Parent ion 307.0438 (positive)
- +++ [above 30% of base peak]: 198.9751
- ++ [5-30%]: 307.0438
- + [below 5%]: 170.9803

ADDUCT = [M+H]+
FORMULA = C14H15BrN2O
FRAGMENTS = 198.9751 C8H8BrO+
SMILES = COc1ccc(Br)cc1CNCc1ccncc1
INSTRUMENT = Orbitrap ID-X
COLLISION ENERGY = NCE 20%
